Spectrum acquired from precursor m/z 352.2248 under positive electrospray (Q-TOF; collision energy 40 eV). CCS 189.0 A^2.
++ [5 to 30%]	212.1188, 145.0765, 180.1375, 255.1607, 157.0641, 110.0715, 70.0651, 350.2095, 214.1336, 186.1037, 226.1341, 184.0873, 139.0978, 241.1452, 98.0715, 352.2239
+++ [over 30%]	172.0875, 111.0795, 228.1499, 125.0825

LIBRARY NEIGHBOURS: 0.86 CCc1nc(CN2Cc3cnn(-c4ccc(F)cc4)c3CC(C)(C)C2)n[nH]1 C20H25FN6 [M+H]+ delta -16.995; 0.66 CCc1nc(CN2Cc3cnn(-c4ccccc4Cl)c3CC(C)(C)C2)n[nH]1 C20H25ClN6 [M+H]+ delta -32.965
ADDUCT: [M+H]+
FORMULA: C19H25N7
SMILES: CCc1nc(CN2Cc3cnn(-c4ccncc4)c3CC(C)(C)C2)n[nH]1
